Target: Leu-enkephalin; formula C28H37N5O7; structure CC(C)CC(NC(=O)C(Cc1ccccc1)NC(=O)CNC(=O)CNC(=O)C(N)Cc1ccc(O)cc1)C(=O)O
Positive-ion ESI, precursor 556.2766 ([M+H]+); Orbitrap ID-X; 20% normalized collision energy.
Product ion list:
Tall, over 30% at m/z 278.114 [C13H16N3O4+] 205.097 [C11H13N2O2+] 279.170 [C15H23N2O3+] 397.187 [C21H25N4O4+] 120.081 [C8H10N+] 177.102 [C10H13N2O+] 136.076 [C8H10NO+].
Medium, 5 to 30% at m/z 221.092 [C11H13N2O3+] 262.118 [C13H16N3O3+] 425.181 [C22H25N4O5+] 336.191 [C17H26N3O4+] 132.102 [C6H14NO2+].
